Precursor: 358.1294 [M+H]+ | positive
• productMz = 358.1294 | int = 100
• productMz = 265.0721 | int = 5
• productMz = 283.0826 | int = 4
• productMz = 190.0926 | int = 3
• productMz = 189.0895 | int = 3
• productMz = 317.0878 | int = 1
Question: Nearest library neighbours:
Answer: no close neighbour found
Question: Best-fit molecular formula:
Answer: C20H15N5O2
Question: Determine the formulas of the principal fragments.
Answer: 265.0721 C14H9N4O2+
Question: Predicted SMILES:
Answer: O=C(Nc1ccccc1)c1cccc(C(=O)Nc2ccc3nncn3c2)c1
Question: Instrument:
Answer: Orbitrap ID-X
Question: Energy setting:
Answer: NCE 20
